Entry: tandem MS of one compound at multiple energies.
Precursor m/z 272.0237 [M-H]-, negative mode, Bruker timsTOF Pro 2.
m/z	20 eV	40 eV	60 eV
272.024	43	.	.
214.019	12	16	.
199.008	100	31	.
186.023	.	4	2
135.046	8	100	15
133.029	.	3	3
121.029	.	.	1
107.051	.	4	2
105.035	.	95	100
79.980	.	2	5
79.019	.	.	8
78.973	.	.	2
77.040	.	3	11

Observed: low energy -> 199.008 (C8H7O4S-) base peak; high energy -> 105.035 (C7H5O-) base peak.
Which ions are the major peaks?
214.019 C8H8NO4S-, 199.008 C8H7O4S-, 135.046 C8H7O2-, 105.035 C7H5O-, 77.040 C6H5-
Provide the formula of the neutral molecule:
C10H11NO6S
Structure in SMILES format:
c12cc(S(=O)(=O)NCC(=O)O)c(C)cc1OCO2
Q: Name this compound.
2-(6-methyl-1,3-dioxaindane-5-sulfonamido)acetic acid
